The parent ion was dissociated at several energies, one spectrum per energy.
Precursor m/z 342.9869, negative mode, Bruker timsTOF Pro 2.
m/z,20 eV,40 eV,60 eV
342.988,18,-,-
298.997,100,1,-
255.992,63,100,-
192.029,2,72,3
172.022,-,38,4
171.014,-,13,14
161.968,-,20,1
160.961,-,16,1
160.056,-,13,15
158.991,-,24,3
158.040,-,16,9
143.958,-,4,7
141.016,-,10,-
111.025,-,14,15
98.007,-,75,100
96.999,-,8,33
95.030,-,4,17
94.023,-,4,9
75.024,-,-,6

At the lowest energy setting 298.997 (C11H8FN2O3S2-) is the base peak; at the highest, 98.007 (C4H4NS-) is.
Adduct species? [M-H]-
Major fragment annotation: 298.997 C11H8FN2O3S2-, 255.992 C10H7FNO2S2-, 161.968 C4H4NO2S2-, 160.961 C4H3NO2S2-, 111.025 C6H4FO-, 98.007 C4H4NS-, 96.999 C4H3NS-, 95.030 C6H4F-
Molecular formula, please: C12H9FN2O5S2
Any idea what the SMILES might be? NC(=O)c1sccc1NS(=O)(=O)c1ccc(C(=O)O)c(F)c1
What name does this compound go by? 4-[(2-carbamoylthiophen-3-yl)sulfamoyl]-2-fluorobenzoic acid
